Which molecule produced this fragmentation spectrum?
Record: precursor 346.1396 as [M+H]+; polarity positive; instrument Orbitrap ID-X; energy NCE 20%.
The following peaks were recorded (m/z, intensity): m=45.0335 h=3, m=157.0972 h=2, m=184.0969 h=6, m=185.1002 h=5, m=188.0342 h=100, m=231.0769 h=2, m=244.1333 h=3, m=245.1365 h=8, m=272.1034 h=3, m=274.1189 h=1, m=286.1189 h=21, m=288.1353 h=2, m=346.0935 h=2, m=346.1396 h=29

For [M+H]+ the neutral molecule weighs 346.1396 - 1.0073 = 345.1323.
Note: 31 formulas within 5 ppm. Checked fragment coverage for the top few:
C15H21F2N3O2S +0.2 ppm, 99%
C17H19N3O5 -0.4 ppm, 97%
C9H21ClFN7O4 -1.3 ppm, 93%
Parsimony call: C17H19N3O5 (-0.4 ppm, RDBE 10) beats C15H21F2N3O2S, which covers the fragments equally but needs more heteroatom kinds.
Fragment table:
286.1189 C15H16N3O3+, loss of C2H4O2
188.0342 C10H6NO3+, loss of C7H14N2O2
45.0335 C2H5O+, loss of C15H15N3O4
Fragment-to-structure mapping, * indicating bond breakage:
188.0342 *C(=O)c1ccc2c(c1)C(=O)N(C)C2=O
Annotation: c1(C(=O)N2CCN(C(=O)COC)CC2)ccc2c(c1)C(=O)N(C)C2=O, C17H19N3O5
